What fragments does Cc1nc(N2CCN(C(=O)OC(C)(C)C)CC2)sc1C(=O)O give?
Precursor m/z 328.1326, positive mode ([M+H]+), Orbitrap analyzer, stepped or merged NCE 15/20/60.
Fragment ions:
{"productMz": [57.0698, 70.0650, 114.0372, 141.0481, 158.0271, 159.0223, 185.0379, 211.0536, 228.0800, 272.0697], "relInt": [13, 16, 2, 6, 2, 3, 47, 4, 43, 100], "ion": ["C4H9+", "C4H8N+", "", "C6H9N2S+", "", "C5H7N2O2S+", "C7H9N2O2S+", "C9H11N2O2S+", "C9H14N3O2S+", "C10H14N3O4S+"]}
